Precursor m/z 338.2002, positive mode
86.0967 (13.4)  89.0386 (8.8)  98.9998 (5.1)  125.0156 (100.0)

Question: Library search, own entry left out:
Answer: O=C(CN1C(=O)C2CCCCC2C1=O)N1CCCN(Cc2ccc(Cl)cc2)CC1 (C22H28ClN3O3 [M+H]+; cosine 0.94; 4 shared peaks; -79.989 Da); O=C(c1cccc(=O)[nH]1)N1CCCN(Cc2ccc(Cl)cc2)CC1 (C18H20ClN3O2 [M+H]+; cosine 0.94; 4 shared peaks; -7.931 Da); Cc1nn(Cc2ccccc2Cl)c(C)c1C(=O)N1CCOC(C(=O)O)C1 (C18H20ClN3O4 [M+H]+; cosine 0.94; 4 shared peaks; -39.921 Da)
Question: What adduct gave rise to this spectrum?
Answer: [M+H]+
Question: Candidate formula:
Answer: C18H28ClN3O
Question: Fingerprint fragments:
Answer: 125.0156 = chlorobenzyl
Question: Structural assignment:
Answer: CC(C)N(C)CC(=O)NC1CCN(Cc2ccc(Cl)cc2)CC1
Question: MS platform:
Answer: Bruker timsTOF Pro 2
Question: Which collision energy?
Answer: 60 eV
Question: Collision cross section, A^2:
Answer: 186.8
